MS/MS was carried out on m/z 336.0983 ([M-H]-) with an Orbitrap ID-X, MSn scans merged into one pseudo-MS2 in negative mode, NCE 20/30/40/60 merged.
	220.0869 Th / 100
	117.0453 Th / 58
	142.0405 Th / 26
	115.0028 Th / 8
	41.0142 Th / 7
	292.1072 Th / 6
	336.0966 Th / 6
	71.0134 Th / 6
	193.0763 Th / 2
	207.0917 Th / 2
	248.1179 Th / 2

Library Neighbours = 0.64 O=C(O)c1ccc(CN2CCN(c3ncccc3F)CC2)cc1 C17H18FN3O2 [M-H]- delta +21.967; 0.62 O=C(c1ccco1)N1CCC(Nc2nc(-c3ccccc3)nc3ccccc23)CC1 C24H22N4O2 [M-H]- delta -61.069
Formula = C18H15N3O4
Smiles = c1ccc(-c2nc(NC(CC(=O)O)C(=O)O)c3ccccc3n2)cc1
